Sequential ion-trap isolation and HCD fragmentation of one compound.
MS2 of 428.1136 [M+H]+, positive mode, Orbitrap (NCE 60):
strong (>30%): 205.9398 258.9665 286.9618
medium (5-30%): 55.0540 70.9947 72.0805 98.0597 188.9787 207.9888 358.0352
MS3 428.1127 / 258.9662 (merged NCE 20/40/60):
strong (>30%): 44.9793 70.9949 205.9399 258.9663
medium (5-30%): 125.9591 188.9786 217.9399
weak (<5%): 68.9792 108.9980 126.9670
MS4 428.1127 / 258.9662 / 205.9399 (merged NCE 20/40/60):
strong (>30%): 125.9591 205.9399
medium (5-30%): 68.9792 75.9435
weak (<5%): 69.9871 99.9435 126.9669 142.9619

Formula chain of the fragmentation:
C18H26N3O3S3+, minus C10H19NO gives C8H7N2O2S3+, minus C3H3N gives C5H4NO2S3+
What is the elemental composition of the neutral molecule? C18H25N3O3S3. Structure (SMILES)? C(=O)(c1sc(-c2csc(S(=O)(=O)NC(C)(C)CC)c2)nc1C)N1CCCC1. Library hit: 4-[4-METHYL-5-(PYRROLIDINE-1-CARBONYL)-1,3-THIAZOL-2-YL]-N-(2-METHYLBUTAN-2-YL)THIOPHENE-2-SULFONAMIDE.
